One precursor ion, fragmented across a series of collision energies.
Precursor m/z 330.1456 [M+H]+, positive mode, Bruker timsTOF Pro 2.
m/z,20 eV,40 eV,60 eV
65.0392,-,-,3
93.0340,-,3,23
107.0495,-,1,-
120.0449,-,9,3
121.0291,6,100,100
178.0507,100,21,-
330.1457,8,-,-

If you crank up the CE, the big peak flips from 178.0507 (C9H8NO3+) to 121.0291 (C7H5O2+).
Dominant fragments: 178.0507 C9H8NO3+, 121.0291 C7H5O2+, 93.0340 C6H5O+. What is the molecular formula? C17H19N3O4. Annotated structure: Cc1cc(C2CCCN2C(=O)c2ccc(OCC(N)=O)cc2)no1. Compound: 2-{4-[2-(5-methyl-1,2-oxazol-3-yl)pyrrolidine-1-carbonyl]phenoxy}acetamide.
